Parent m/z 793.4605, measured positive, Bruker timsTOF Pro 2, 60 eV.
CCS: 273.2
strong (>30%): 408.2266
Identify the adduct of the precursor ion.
[2M+Na]+
Which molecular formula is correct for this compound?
C22H31N3O3
